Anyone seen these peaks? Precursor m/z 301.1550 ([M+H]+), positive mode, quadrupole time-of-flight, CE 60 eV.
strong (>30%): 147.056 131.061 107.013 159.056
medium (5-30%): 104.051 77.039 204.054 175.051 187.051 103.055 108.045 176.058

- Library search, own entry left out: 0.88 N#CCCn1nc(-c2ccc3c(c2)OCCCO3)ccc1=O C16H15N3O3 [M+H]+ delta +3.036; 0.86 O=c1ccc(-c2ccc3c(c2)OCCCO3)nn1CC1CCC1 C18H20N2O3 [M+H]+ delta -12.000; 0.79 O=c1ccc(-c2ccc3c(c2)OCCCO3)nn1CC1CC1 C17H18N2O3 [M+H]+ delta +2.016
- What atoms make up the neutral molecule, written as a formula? C17H20N2O3
- Main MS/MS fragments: 204.054 C10H8N2O3+; 159.056 C9H7N2O+; 131.061 C8H7N2+; 107.013 C6H3O2+; 77.039 C6H5+
- Anything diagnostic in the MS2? 77.039 = phenyl
- Which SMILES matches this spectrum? CC(C)Cn1nc(-c2ccc3c(c2)OCCCO3)ccc1=O
